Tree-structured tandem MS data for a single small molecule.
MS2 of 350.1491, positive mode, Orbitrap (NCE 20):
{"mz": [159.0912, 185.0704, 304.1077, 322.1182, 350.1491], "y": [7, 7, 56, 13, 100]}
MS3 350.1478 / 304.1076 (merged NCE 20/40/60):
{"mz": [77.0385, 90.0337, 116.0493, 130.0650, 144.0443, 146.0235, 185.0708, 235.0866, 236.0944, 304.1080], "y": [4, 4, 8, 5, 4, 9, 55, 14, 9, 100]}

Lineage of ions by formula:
C20H20N3O3+, minus C2H6O gives C18H14N3O2+
Question: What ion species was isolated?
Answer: [M+H]+
Question: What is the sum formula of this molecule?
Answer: C20H19N3O3
Question: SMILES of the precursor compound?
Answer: CCOC(=O)c1cccc(NC(=O)c2cc(C)nn2-c2ccccc2)c1
Question: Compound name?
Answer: ETHYL 3-(3-METHYL-1-PHENYL-1H-PYRAZOLE-5-AMIDO)BENZOATE
